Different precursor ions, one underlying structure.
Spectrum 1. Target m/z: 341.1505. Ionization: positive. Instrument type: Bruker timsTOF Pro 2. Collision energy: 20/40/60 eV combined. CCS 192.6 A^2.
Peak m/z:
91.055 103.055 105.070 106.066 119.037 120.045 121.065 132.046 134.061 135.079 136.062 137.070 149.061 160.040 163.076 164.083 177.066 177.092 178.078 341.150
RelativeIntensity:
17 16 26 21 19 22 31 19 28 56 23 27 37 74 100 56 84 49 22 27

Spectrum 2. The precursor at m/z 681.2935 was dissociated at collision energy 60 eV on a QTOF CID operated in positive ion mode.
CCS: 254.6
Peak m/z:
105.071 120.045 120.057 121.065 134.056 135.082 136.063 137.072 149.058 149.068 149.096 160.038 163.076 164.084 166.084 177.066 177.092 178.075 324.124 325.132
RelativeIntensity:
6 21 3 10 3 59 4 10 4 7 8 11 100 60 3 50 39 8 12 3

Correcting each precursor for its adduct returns 340.1432 from 341.1505 as [M+H]+, 340.1431 from 681.2935 as [2M+H]+.
FORMULA	C19H20N2O4
FRAGMENTS	from the [2M+H]+ precursor, 177.092 C11H13O2+; 177.066 C9H9N2O2+; 163.076 C10H11O2+; 135.082 C9H11O+; 120.045 C7H6NO+
SMILES	C=CCc1cc(OC)ccc1OCC(=O)Nc1ccc(C(N)=O)cc1
